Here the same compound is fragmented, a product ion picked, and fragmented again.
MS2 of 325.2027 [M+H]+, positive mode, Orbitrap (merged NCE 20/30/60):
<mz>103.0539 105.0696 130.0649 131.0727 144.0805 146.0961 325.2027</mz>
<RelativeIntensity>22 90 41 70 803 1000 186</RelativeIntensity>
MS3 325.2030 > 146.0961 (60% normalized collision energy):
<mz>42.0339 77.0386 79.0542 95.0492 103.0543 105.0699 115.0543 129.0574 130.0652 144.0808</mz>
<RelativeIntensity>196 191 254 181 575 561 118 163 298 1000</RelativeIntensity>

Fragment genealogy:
C19H25N4O+ -(C9H13N3O)-> C10H12N+
Formula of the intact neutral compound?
C19H24N4O
Predicted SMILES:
CN1Cc2ccccc2C(NC(=O)c2ccnn2C2CCCC2)C1
